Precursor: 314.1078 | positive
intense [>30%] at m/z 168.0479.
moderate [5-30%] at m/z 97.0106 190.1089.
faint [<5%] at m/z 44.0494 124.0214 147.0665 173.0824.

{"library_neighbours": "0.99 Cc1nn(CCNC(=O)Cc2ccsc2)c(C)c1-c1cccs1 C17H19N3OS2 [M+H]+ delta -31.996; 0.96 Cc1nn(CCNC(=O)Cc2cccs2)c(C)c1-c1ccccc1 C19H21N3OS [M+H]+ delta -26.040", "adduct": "[M+H]+", "candidate_formulas": "C10H18F2N3O4P (+0.7 ppm), C10H10F3N9 (-1.9 ppm), C13H22Cl2FNO2 (-2.0 ppm), C15H15N5OS (+2.5 ppm); 22 CHNOPSFCl formulas within 5 ppm", "formula": "C15H15N5OS", "precursor_ion": "C15H16N5OS+", "fragments": "190.1089 C9H12N5+, 168.0479 C8H10NOS+, 97.0106 C5H5S+", "smiles": "c1cn(CCNC(=O)Cc2ccsc2)nc1-c1cnccn1", "instrument": "Orbitrap ID-X", "collision_energy": "NCE 30"}
